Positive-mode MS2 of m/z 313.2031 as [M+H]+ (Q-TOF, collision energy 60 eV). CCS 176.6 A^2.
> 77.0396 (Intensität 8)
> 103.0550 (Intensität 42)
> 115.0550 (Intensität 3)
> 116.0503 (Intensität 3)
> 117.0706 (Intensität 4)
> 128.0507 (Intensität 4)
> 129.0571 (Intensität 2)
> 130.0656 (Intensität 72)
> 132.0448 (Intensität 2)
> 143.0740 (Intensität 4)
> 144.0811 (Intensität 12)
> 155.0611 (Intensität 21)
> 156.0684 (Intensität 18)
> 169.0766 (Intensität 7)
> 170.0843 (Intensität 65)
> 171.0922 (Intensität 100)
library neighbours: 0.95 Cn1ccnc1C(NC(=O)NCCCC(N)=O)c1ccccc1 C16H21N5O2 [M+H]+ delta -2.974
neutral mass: 312.1950
candidate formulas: C18H24N4O (+2.6 ppm), C8H25FN10S (-3.3 ppm), C18H32S2 (+4.1 ppm), C13H30FN2O3P (-6.4 ppm), C15H30F2O2S (+7.6 ppm); 19 CHNOPSFCl formulas within 10 ppm
formula: C18H24N4O
groups: urea, benzene ring, imidazole
smiles: O=C(NC(c1ccccc1)c1nccn1C)N(C)CC1CCC1
